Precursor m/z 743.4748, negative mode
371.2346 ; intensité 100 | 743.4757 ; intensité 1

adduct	[2M-H]-
neutral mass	372.2413
formula	C22H32N2O3
fragments	371.2346 C22H31N2O3-
instrument	Bruker timsTOF Pro 2
collision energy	20 eV
ccs	281.7
